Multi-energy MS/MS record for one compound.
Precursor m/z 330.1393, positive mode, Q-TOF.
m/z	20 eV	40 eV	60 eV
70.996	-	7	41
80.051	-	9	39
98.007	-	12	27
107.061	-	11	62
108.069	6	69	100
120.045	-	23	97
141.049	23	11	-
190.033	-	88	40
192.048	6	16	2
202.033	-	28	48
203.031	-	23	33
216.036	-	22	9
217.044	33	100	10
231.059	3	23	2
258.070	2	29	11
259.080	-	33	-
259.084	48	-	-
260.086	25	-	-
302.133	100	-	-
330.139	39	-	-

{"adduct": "[M+H]+", "fragments": "202.033 C11H8NOS+; 192.048 C10H10NOS+; 190.033 C10H8NOS+", "formula": "C16H19N5OS", "smiles": "n1c(-c2cn(CCN)nn2)csc1-c1ccccc1OCCC"}
